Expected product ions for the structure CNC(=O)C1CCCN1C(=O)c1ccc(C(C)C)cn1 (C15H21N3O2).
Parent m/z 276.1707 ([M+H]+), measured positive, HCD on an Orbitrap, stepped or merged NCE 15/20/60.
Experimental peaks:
ions = [(70.0649, 2, "C4H8N+"), (91.0539, 4, "C7H7+"), (93.0696, 18), (103.0540, 3, "C8H7+"), (120.0806, 5, "C8H10N+"), (138.0912, 94), (166.0863, 8), (217.1336, 100, "C13H17N2O+"), (245.1284, 55, "C14H17N2O2+"), (276.1708, 2, "C15H22N3O2+")]
